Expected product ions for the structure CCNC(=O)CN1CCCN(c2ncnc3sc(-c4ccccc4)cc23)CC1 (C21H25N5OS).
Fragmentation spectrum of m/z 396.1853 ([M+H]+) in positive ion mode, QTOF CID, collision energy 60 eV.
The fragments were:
M/Z | rel. int. | Annotation
140.0501 | 6 | 
186.0380 | 7 | 
200.0414 | 8 | C11H8N2S+
207.0806 | 5 | 
211.0333 | 76 | C12H7N2S+
213.0283 | 4 | 
213.0467 | 5 | 
227.0558 | 17 | 
240.0597 | 100 | C13H10N3S+
242.0569 | 7 | 
252.0589 | 5 | C14H10N3S+
254.0743 | 10 | C14H12N3S+
266.0744 | 8 | C15H12N3S+
268.0903 | 34 | C15H14N3S+
270.0890 | 3 | 
280.0911 | 26 | C16H14N3S+
CCS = 198.1
